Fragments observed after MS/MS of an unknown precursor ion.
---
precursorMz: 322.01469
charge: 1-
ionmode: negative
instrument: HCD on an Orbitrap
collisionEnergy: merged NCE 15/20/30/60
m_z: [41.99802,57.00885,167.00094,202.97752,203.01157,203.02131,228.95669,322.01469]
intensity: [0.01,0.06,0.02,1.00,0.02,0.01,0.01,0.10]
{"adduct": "[M-H]-", "formula": "C14H11Cl2N3O2", "smiles": "O=C(NNC(=O)c1ccc(Cl)cc1Cl)Nc1ccccc1", "name": "2-(2,4-dichlorobenzoyl)-N-phenylhydrazinecarboxamide"}
